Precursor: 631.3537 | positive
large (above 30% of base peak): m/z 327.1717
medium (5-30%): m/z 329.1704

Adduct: [2M+Na]+
Enter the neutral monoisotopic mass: 304.1821
Based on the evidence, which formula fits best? C14H28N2O3S
Instrument: Bruker timsTOF Pro 2
Which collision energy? 20 eV
Collision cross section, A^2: 247.6
